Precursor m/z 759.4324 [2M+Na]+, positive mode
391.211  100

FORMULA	C21H28N4O2
FRAGMENTS	391.211 C21H28N4NaO2+
INSTRUMENT	Bruker timsTOF Pro 2
COLLISION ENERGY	40 eV
CCS	276.5
